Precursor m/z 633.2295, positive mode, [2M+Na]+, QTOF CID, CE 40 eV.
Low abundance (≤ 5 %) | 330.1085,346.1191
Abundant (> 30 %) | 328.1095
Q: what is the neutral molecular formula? C15H19N3O2S.
